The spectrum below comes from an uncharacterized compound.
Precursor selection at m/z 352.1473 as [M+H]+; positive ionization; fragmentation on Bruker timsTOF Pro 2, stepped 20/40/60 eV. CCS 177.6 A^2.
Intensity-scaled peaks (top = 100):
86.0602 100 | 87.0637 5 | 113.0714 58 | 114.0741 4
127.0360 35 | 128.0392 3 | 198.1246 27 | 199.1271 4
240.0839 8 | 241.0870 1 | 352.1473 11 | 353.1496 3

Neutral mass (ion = [M+H]+): 352.1473 - 1.0073 = 351.1400 Da.
Mass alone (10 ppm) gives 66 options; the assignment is C17H19F2N3O3, error +1.6 ppm, RDBE 9.
The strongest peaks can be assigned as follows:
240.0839 C12H12F2NO2+, loss of C5H8N2O
127.0360 C7H5F2+, loss of C10H15N3O3
113.0714 C5H9N2O+, loss of C12H11F2NO2
86.0602 C4H8NO+, loss of C13H12F2N2O2
Which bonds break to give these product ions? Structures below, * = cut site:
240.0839 *C1COCCN1C(=O)Cc1cc(F)ccc1F
127.0360 *Cc1cc(F)ccc1F
113.0714 *c1nnc(C(C)C)o1
86.0602 *C1COCCN1*
These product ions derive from CC(C)c1nnc(C2COCCN2C(=O)Cc2cc(F)ccc2F)o1, molecular formula C17H19F2N3O3.
